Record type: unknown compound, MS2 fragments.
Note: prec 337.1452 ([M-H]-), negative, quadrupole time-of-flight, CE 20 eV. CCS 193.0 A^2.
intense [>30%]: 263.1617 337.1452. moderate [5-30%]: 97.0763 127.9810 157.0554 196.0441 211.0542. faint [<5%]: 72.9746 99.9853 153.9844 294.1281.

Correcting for [M-H]-, the parent compound comes out at 337.1452 + 1.0073 = 338.1525 Da.
Mass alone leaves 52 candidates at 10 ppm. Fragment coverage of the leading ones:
C14H22N6O2S -0.1 ppm, 100%
C11H23FN6O3S -3.4 ppm, 100%
C12H27N4O3PS -4.9 ppm, 100%
Parsimony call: C14H22N6O2S (-0.1 ppm, RDBE 7) beats C11H23FN6O3S, which covers the fragments equally but needs more heteroatom kinds.
Identify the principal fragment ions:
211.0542 C9H11N2O2S-, loss of C5H10N4
196.0441 C9H10NO2S-, loss of C5H11N5
157.0554 C5H9N4S-, loss of C9H12N2O2
97.0763 C5H9N2-, loss of C9H12N4O2S
Result: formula C14H22N6O2S, SMILES CC(C)Cn1nnnc1SCC(=O)Nc1cc(C(C)(C)C)no1
